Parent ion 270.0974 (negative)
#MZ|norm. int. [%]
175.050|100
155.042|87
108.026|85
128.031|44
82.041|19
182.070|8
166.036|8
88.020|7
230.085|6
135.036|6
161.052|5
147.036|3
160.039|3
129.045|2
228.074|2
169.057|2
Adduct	[M-H]-
Neutral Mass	271.1045
Candidate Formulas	C11H12F3N5 (+0.7 ppm), C12H17NO6 (-3.4 ppm), C6H15F2N7OS (+7.3 ppm); 19 CHNOPSFCl formulas within 10 ppm
Formula	C11H12F3N5
Smiles	Cc1cc(C(F)(F)F)cnc1NCCc1c[nH]nn1
Instrument	Bruker timsTOF Pro 2
Collision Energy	40 eV
Ccs	159.0
